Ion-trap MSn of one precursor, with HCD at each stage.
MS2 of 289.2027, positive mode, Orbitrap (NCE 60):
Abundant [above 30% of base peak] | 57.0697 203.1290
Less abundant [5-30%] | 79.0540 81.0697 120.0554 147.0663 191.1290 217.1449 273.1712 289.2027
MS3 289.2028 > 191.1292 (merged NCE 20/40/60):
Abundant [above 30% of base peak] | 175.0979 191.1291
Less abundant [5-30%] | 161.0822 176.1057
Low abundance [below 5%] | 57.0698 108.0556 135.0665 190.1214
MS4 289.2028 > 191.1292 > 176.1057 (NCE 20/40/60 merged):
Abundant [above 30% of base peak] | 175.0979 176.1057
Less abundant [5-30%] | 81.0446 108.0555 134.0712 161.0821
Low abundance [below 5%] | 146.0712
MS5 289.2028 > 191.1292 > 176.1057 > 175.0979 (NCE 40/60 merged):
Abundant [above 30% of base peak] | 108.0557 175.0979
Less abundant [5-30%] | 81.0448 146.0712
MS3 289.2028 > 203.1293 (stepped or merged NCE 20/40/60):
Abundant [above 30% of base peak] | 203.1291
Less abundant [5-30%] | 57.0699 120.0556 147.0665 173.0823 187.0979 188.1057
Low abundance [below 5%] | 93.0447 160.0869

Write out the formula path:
C16H25N4O+ -(C6H10O)-> C10H15N4+ -(CH3)-> C9H12N4+ -(H)-> C9H11N4+
C16H25N4O+ -(C5H10O)-> C11H15N4+
Question: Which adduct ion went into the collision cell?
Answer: [M+H]+
Question: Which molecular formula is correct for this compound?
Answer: C16H24N4O
Question: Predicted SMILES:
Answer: n12ccnc(N3CCC(CO)CC3)c1cc(C(C)(C)C)n2
